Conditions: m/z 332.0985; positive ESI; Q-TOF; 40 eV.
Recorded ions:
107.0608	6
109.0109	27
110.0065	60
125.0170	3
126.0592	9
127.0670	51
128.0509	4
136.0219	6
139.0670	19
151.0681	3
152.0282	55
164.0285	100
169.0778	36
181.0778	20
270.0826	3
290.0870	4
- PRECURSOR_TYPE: [M+H]+
- Assign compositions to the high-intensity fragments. 290.0870 C13H13FN5S+, 181.0778 C9H10FN2O+, 169.0778 C8H10FN2O+, 152.0282 C6H6N3S+, 139.0670 C7H8FN2+, 127.0670 C6H8FN2+, 126.0592 C6H7FN2+, 107.0608 C6H7N2+
- formula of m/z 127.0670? C6H8FN2+
- Characteristic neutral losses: C2H2O (ketene) to 290.0870
- Proposed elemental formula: C15H14FN5OS
- What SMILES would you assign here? CC(=O)Nc1ccc(F)c(NCc2nc(-c3cccs3)n[nH]2)c1
